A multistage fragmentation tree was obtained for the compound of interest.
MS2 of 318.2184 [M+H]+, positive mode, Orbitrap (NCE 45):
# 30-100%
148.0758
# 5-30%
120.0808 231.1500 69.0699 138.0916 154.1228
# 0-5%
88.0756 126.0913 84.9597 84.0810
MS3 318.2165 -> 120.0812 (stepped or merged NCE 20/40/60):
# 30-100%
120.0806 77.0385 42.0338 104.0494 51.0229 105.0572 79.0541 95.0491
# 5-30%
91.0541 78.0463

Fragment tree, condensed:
C18H28N3O2+ -(C10H18N2O2)-> C8H10N+
So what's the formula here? C18H27N3O2. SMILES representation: CN(C)c1cccc(C(=O)NCC2(N3CCOCC3)CCC2)c1.
